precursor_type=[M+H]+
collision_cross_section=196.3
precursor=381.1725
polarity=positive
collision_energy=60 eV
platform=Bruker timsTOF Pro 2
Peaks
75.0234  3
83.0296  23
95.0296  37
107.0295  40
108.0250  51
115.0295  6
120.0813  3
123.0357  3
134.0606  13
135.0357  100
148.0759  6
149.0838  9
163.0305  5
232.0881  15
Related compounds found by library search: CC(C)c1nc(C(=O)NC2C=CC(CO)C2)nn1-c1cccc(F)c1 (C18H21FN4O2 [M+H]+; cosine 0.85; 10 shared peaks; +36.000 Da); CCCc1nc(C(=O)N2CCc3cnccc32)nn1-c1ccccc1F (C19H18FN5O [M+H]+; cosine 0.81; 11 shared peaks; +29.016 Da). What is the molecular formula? C21H21FN4O2. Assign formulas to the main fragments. 232.0881 C12H11FN3O+, 148.0759 C9H10NO+, 134.0606 C8H8NO+, 95.0296 C6H4F+. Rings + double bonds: 13. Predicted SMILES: Cc1ccc2c(c1)OCCN2C(=O)c1nc(C(C)C)n(-c2cccc(F)c2)n1.
